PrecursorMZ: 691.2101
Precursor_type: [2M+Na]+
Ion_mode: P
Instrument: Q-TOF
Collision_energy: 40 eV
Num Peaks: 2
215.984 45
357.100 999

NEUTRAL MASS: 334.1100
FORMULA: C15H18N4O3S
PRECURSOR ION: C30H36N8NaO6S2+
SMILES: O=C(Nc1nnc(-c2ccco2)s1)N1CCC2(CCOCC2)C1
